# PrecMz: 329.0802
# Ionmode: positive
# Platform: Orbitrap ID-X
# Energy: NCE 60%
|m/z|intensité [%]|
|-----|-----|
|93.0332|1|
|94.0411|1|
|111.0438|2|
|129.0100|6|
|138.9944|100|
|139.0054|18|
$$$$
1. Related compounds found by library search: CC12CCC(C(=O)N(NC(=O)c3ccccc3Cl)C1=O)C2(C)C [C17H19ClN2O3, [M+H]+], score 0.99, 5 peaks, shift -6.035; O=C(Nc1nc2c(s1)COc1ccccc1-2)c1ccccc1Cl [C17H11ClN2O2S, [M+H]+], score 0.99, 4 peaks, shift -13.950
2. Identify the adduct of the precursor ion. [M+H]+
3. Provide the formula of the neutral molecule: C16H13ClN4O2
4. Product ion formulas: 138.9944 C7H4ClO+
5. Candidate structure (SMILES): Clc1ccccc1C(=O)n1nc(-c2ccc(OC)cc2)nc1N
